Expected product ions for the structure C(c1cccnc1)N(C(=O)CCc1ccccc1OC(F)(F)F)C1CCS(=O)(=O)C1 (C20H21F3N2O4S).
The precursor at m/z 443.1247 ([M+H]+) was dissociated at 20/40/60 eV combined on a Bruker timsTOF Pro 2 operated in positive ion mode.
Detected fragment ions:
MZ <- c(77.039, 92.050, 94.066, 103.055, 107.062, 109.045, 123.061, 149.040, 169.046, 175.037, 189.053, 227.086, 443.127)
rel <- c(2, 39, 9, 16, 3, 9, 6, 3, 3, 13, 35, 41, 100)
Collision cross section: 192.2
